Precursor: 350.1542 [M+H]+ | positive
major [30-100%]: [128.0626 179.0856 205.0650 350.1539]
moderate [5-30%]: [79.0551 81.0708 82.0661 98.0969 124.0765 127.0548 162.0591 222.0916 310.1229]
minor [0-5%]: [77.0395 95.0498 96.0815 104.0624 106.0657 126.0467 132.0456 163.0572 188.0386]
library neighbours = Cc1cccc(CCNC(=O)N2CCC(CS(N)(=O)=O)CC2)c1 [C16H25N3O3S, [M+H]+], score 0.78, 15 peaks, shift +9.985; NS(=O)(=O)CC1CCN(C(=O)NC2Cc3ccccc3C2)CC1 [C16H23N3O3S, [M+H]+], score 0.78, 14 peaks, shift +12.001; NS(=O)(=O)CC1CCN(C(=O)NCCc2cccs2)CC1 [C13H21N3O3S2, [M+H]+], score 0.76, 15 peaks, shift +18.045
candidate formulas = C17H23N3O3S (+2.6 ppm), C15H25FNO5P (+4.3 ppm), C10H17F6N7 (+5.6 ppm); 61 CHNOPSFCl formulas within 10 ppm
formula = C17H23N3O3S
fragments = 128.0626 C10H8+, 127.0548 C10H7+, 98.0969 C6H12N+
rdbe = 8
smiles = O=S(N)(=O)CC1CCN(C(=O)NC(CC#C)c2ccccc2)CC1
instrument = Bruker timsTOF Pro 2
collision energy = stepped 20/40/60 eV
ccs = 180.8
